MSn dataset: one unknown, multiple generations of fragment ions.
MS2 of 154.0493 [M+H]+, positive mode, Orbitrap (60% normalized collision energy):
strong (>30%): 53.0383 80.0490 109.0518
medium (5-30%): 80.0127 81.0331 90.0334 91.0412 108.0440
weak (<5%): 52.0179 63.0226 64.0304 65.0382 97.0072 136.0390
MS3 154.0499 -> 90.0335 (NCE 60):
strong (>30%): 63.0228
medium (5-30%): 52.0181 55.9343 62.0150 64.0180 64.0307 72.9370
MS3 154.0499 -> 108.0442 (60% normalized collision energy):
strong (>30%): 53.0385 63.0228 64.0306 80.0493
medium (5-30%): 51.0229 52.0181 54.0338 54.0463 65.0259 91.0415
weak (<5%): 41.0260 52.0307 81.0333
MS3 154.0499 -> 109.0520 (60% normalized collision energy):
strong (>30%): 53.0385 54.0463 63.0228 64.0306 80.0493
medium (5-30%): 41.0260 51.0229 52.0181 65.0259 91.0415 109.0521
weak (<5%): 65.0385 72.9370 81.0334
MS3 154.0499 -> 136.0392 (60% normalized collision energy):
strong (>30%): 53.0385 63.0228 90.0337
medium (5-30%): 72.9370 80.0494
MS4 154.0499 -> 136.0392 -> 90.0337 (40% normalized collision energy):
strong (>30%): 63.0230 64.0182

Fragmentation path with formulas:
C7H8NO3+ -(CH4O3)-> C6H4N+
C7H8NO3+ -(CH2O2)-> C6H6NO+
C7H8NO3+ -(CHO2)-> C6H7NO+
C7H8NO3+ -(H2O)-> C7H6NO2+ -(CH2O2)-> C6H4N+
formula	C7H7NO3
smiles	O=C(O)Cc1ccc(=O)[nH]c1
